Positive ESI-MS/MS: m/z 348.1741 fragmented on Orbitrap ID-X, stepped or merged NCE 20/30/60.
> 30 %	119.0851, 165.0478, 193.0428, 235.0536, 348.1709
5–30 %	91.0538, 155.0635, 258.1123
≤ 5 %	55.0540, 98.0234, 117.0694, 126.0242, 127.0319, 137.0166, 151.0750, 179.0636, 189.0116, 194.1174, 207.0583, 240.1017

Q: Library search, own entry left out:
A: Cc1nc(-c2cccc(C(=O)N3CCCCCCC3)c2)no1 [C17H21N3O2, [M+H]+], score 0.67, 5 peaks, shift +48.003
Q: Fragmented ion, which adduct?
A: [M+H]+
Q: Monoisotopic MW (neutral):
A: 347.1667
Q: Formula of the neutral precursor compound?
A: C18H25N3O2S
Q: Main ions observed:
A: 235.0536 C11H11N2O2S+, 193.0428 C9H9N2OS+, 189.0116 C9H5N2OS+, 179.0636 C9H11N2S+, 165.0478 C8H9N2S+, 155.0635 C7H11N2S+, 98.0234 C4H4NO2+, 55.0540 C4H7+
Q: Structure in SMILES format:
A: CCN1C(=O)C(CC(=O)NC2CCCCCC2)Sc2ncccc21
Q: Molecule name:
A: N-CYCLOHEPTYL-2-{1-ETHYL-2-OXO-1H,2H,3H-PYRIDO[2,3-B][1,4]THIAZIN-3-YL}ACETAMIDE
